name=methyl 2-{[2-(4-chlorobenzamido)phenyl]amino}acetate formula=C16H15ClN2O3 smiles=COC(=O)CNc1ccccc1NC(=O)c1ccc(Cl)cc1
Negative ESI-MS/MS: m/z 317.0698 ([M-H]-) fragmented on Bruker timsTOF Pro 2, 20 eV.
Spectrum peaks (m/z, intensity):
117.046,0.04 = C7H5N2-;145.041,0.11 = C8H5N2O-;147.056,0.07 = C8H7N2O-;154.990,0.05;173.036,0.04 = C9H5N2O2-;257.049,0.32 = C14H10ClN2O-;267.033,0.04 = C15H8ClN2O-;285.044,1.00 = C15H10ClN2O2-;317.070,0.09 = C16H14ClN2O3-
CCS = 174.6
